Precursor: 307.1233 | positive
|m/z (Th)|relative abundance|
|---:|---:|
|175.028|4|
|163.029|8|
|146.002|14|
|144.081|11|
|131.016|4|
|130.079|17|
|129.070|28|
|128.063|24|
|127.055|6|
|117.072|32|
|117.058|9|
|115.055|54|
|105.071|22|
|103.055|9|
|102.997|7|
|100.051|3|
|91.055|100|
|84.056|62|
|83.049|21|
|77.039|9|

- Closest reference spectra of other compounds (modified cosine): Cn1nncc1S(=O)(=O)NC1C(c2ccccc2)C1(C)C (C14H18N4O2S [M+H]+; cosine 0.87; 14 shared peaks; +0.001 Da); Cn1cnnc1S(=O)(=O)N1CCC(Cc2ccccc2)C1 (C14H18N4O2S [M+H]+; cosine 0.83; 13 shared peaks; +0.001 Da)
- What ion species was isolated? [M+H]+
- Empirical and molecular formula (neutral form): C14H18N4O2S
- Can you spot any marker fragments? 77.039 = phenyl
- Anyone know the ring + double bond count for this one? 8
- Structure, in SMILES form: c1nnc(S(=O)(=O)N2CCC(C)(c3ccccc3)C2)n1C
- MS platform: Bruker timsTOF Pro 2
- CE: 60 eV
- Collision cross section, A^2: 160.8
